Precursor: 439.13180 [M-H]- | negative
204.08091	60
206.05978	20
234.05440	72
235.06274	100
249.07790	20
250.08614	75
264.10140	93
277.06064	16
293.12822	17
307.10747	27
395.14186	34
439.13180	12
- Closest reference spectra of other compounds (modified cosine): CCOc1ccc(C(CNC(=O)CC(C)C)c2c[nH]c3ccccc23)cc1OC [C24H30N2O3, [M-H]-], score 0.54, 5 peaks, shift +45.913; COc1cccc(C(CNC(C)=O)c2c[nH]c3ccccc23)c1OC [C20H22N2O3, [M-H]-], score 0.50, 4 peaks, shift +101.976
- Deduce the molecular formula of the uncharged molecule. C23H24N2O5S
- Main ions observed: 395.14186 C22H23N2O3S-; 307.10747 C18H15N2O3-; 264.10140 C17H14NO2-; 250.08614 C16H12NO2-; 204.08091 C15H10N-
- What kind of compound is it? Organoheterocyclic compounds > Quinolines and derivatives > Phenylquinolines
- Output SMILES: C(CCSC)(NC(=O)c1cc(-c2ccc(OC)c(OC)c2)nc2ccccc12)C(=O)O
- Which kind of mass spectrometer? Orbitrap ID-X, MSn scans merged into one pseudo-MS2
- Energy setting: stepped or merged NCE 20/30/40/60
